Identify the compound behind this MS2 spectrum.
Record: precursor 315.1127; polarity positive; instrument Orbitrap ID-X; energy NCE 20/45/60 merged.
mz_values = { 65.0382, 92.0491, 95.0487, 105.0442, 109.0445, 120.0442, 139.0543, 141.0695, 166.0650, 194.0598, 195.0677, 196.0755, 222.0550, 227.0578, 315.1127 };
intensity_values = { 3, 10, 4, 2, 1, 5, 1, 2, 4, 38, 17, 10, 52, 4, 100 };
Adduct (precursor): [M+H]+. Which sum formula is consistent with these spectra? C20H14N2O2. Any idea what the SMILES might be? O=C(Nc1ccccc1)c1ccc(-c2nc3ccccc3o2)cc1.
